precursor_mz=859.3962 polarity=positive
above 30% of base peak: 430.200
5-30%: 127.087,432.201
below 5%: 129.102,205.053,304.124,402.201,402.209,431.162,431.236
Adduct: [2M+H]+
Formula: C22H28ClN5O2
Fragments: 430.200 C22H29ClN5O2+; 127.087 C6H11N2O+
Smiles: CN1CCN(CC(=O)N2Cc3cnn(-c4ccccc4Cl)c3CC(C)(C)C2)CC1=O
Instrument: Bruker timsTOF Pro 2
Collision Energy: 40 eV
Ccs: 282.4
